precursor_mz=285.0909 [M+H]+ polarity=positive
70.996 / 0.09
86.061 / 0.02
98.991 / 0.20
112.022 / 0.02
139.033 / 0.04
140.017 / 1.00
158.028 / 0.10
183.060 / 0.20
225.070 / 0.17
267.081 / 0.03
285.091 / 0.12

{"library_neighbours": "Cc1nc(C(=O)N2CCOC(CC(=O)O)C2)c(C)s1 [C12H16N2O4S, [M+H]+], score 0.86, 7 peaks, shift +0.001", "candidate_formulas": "C12H16N2O4S (+1.9 ppm), C8H16N2O9 (-6.9 ppm), C18H11F3 (+8.2 ppm), C16H8N6 (+9.1 ppm); 43 CHNOPSFCl formulas within 10 ppm", "formula": "C12H16N2O4S", "name": "2-[4-(2,5-dimethyl-1,3-thiazole-4-carbonyl)morpholin-3-yl]acetic acid", "smiles": "Cc1nc(C(=O)N2CCOCC2CC(=O)O)c(C)s1", "instrument": "Bruker timsTOF Pro 2", "collision_energy": "20/40/60 eV combined", "ccs": "158.4"}
